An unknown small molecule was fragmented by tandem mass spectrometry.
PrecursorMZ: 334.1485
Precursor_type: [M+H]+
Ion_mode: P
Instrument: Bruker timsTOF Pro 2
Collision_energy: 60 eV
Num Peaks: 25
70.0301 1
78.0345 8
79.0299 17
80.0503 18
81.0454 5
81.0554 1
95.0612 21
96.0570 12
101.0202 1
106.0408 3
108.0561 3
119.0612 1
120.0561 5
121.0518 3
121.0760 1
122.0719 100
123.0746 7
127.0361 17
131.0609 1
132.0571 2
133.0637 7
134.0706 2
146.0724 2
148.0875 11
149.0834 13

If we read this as [M+H]+, the neutral should be 334.1485 - 1.0073 = 333.1412 Da.
Accurate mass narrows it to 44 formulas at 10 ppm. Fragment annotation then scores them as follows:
C13H18F3N5O2 -0.1 ppm, 100%
C14H22F2N3O2P -1.6 ppm, 100%
C16H17F2N5O +3.3 ppm, 100%
C15H19N5O4 -7.4 ppm, 100%
Tie-break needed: C16H17F2N5O = C15H19N5O4 on fragment coverage. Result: C16H17F2N5O (+3.3 ppm, RDBE 10).
Given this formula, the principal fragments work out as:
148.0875 C8H10N3+, loss of C8H8F2N2O
127.0361 C7H5F2+, loss of C9H13N5O
120.0561 C6H6N3+, loss of C10H12F2N2O
Substructures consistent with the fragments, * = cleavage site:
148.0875 *CCN(CC*)c1ncccn1
127.0361 *Cc1cc(F)ccc1F
Structure: c1ccnc(N2CCN(C(=O)NCc3cc(F)ccc3F)CC2)n1 (C16H17F2N5O).
